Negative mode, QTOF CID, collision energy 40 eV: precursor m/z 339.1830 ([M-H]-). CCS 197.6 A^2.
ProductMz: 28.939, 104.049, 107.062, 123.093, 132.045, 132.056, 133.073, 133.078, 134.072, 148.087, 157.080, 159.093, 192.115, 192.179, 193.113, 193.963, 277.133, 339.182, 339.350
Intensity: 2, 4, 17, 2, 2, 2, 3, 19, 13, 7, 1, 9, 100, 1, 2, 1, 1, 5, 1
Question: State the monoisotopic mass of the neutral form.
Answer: 340.1899
Question: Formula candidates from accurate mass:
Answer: C19H24N4O2 (+1.0 ppm), C18H28O6 (+5.0 ppm), C11H29ClN8S (-6.4 ppm), C13H29ClN4O4 (+7.5 ppm); 38 CHNOPSFCl formulas within 10 ppm
Question: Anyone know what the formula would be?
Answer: C19H24N4O2
Question: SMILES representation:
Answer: O=C(CN1CCc2nc[nH]c2C12CCOCC2)NCc1ccccc1
